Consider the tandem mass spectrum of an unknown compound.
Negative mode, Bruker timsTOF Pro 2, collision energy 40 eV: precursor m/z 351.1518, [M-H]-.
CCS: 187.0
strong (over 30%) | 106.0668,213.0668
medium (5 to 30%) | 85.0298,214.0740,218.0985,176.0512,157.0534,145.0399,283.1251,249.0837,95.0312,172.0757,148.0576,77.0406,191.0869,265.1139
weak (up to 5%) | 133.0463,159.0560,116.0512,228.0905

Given [M-H]-, one obtains M = 351.1518 + 1.0073 = 352.1591 Da.
Formula: C21H21FN2O2, +1.1 ppm, RDBE 12 (one of 60 candidates at 10 ppm).
Product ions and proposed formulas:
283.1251 C17H16FN2O-, loss of C4H4O
249.0837 C16H10FN2-, loss of C5H10O2
214.0740 C12H10N2O2-, loss of C9H10F
213.0668 C12H9N2O2-, loss of C9H11F
176.0512 C10H7FNO-, loss of C11H13NO
157.0534 C10H7NO-, loss of C11H13FNO
145.0399 C8H5N2O-, loss of C13H15FO
The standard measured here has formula C21H21FN2O2 and structure CN(C(=O)C1CC1)c1ccccc1C(=O)NC1CC1c1ccc(F)cc1.
